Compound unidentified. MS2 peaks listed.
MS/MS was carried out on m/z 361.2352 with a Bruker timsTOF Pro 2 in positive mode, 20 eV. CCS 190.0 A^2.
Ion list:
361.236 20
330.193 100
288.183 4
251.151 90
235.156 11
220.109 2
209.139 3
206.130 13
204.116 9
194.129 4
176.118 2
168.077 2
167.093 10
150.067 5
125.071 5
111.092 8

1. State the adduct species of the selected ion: [M+H]+
2. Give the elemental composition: C18H28N6O2
3. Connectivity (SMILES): Cc1nn(C)c(C)c1C1C(NCc2noc(C(C)(C)C)n2)CC(=O)N1C
